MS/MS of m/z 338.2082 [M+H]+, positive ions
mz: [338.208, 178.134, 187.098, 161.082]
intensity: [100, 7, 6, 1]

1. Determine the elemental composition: C18H23N7
2. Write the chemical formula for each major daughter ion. 187.098 C10H11N4+; 178.134 C10H16N3+
3. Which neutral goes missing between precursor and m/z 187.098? C8H13N3
4. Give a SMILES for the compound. N1(c2ccn3nccc3n2)CCN(c2nc(C)nc(C)c2CC)CC1
5. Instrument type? Orbitrap ID-X
6. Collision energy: NCE 20%
